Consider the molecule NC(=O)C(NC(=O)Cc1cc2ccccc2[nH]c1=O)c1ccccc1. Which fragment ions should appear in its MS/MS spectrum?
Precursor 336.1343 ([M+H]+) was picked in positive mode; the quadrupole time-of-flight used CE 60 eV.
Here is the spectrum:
77.039 5 C6H5+
79.054 11 C6H7+
103.055 12 C8H7+
106.065 28 C7H8N+
115.054 9
128.050 10 C9H6N+
130.065 100 C9H8N+
156.044 2 C10H6NO+
158.061 95 C10H8NO+
Ion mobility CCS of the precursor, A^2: 182.2
